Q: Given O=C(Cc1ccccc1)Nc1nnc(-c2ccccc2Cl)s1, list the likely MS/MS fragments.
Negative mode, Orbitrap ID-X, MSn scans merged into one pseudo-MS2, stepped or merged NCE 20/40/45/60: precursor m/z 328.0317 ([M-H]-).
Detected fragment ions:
40.0065[7];41.0143[19];56.9804[9];57.9754[52];68.0015[16];70.9961[10];97.0115[26];117.0344[11] (C8H5O-);159.0562[100];209.9894[26] (C8H5ClN3S-);230.0124[30];328.0316[91] (C16H11ClN3OS-)
